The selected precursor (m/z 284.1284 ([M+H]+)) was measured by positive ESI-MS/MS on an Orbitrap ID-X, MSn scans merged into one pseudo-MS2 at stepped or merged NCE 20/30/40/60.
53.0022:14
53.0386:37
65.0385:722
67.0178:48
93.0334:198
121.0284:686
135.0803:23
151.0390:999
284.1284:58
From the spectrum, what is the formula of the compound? C17H17NO3
Major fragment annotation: 151.0390 C8H7O3+; 121.0284 C7H5O2+; 93.0334 C6H5O+; 67.0178 C4H3O+; 65.0385 C5H5+
Give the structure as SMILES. c1ccccc1C1(NC(=O)c2occ3c2CCOC3)CC1
